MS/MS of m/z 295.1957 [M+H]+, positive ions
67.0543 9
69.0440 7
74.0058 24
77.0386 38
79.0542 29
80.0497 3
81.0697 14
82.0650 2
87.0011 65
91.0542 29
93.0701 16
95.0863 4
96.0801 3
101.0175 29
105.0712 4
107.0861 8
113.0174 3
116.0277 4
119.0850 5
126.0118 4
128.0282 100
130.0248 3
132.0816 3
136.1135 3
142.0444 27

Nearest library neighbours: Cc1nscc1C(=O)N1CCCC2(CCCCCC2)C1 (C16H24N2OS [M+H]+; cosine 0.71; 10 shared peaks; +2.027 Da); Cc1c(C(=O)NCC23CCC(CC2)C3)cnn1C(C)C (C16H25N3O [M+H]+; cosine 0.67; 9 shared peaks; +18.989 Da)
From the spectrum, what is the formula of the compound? C15H26N4S
Main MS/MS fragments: 142.0444 C5H8N3S+; 128.0282 C4H6N3S+; 101.0175 C3H5N2S+; 93.0701 C7H9+; 91.0542 C7H7+; 87.0011 C2H3N2S+; 79.0542 C6H7+; 77.0386 C6H5+
Any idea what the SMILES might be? Cc1nsc(N2CCC3(CCC(N(C)C)CC3)CC2)n1
MS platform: Bruker timsTOF Pro 2
Collision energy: 60 eV
Collision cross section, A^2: 181.1
